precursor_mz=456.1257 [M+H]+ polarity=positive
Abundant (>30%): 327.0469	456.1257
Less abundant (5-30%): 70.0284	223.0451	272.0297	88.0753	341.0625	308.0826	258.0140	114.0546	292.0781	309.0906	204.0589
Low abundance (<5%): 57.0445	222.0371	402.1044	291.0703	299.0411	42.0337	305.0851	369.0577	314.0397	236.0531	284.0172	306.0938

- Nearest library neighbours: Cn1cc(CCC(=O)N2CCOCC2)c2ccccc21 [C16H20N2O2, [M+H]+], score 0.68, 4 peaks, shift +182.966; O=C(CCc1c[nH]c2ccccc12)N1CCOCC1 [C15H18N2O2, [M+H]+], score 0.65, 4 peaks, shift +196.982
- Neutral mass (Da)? 455.1183
- Candidate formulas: C16H21ClF3N5O5 (+0.2 ppm), C22H22ClN5O2S (+0.3 ppm), C30H18ClN3 (-1.1 ppm), C20H26NO7PS (+3.7 ppm), C16H23F6NO5S (-3.7 ppm); 144 CHNOPSFCl formulas within 5 ppm
- Suggest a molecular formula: C22H22ClN5O2S
- Into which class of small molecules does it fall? Organoheterocyclic compounds / Thienodiazepines
- Translate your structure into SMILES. N1=C(c2ccccc2Cl)c2cc(CCC(=O)N3CCOCC3)sc2-n2c(C)nnc2C1
- Give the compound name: Apafant
- Which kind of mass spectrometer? Orbitrap ID-X
- Collision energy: merged NCE 20/45/60
